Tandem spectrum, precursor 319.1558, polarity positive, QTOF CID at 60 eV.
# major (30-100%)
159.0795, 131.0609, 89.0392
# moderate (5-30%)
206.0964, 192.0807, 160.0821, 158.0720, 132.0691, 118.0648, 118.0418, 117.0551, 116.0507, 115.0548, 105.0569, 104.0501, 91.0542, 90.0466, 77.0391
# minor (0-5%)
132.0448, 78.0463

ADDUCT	[M+H]+
NEUTRAL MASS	318.1481
PRECURSOR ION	C19H19N4O+
DIAGNOSTIC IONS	91.0542 = benzyl/tropylium; 77.0391 = phenyl
FORMULA	C19H18N4O
RDBE	13
GROUPS	amide, benzene ring
SMILES	Cc1cc(C(=O)N2CC(C)c3ccccc32)ccc1-n1cncn1
